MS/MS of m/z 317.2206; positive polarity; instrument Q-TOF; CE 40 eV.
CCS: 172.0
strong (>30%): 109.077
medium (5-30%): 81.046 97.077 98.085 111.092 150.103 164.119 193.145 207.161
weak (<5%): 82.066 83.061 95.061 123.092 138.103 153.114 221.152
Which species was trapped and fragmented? [M+H]+
Elemental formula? C15H24N8
Identify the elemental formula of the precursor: C15H25N8+
What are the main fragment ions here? 207.161 C11H19N4+; 193.145 C10H17N4+; 164.119 C9H14N3+; 150.103 C8H12N3+; 111.092 C6H11N2+; 109.077 C6H9N2+; 98.085 C5H10N2+; 81.046 C4H5N2+
Tentative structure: CCn1ccnc1CN1CCN(Cc2nnnn2C2CC2)CC1
